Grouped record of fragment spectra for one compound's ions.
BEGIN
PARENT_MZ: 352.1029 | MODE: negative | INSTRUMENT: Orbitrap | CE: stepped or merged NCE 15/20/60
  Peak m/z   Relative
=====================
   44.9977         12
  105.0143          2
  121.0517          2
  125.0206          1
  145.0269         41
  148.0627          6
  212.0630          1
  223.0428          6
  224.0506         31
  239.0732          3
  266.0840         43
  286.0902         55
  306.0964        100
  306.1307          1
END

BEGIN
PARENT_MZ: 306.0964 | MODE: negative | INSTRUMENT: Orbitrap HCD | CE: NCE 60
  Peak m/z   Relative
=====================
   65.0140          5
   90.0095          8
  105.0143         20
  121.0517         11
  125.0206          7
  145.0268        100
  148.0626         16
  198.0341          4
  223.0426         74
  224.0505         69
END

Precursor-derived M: 307.1047 from 352.1029 as [M+HCOO]-, 307.1037 from 306.0964 as [M-H]-.
Chemical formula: C14H12F3N5. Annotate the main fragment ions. from the [M+HCOO]- precursor, 306.0964 C14H11F3N5-, 286.0902 C14H10F2N5-, 266.0840 C14H9FN5-, 148.0627 C6H6N5-, 145.0269 C7H4F3-. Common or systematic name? 1-methyl-N-[2-(2,3,4-trifluorophenyl)ethyl]-1H-pyrazolo[3,4-d]pyrimidin-4-amine. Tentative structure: Cn1ncc2c(NCCc3ccc(F)c(F)c3F)ncnc21.
